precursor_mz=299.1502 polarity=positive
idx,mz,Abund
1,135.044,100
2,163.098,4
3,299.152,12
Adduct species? [M+H]+. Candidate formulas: C16H18N4O2 (-0.2 ppm), C13H22ClF3N2 (+1.9 ppm), C10H24Cl2N6 (-3.4 ppm), C15H22O6 (+4.3 ppm), C9H15FN10O (+5.0 ppm); 15 CHNOPSFCl formulas within 5 ppm. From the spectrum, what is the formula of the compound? C16H18N4O2. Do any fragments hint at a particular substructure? 135.044 = methylenedioxybenzyl or methoxybenzoyl. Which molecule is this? piribedil. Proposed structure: c1cnc(N2CCN(Cc3ccc4c(c3)OCO4)CC2)nc1. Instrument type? Orbitrap ID-X. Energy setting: NCE 15.
